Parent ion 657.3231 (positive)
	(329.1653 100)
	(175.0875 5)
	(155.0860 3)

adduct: [2M+H]+
formula: C22H20N2O
smiles: CC(NC(=O)Cc1c[nH]c2ccccc12)c1ccc2ccccc2c1
instrument: Bruker timsTOF Pro 2
collision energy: 20 eV
ccs: 245.9
